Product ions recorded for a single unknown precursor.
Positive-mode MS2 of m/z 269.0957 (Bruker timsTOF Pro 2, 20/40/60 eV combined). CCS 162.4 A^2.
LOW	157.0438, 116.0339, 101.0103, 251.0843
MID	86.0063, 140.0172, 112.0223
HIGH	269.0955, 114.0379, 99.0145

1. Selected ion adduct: [M+H]+
2. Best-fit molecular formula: C12H16N2O3S
3. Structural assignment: CCc1ncc(C(=O)NC2CCC(C(=O)O)C2)s1
4. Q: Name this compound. 3-(2-ethyl-1,3-thiazole-5-amido)cyclopentane-1-carboxylic acid
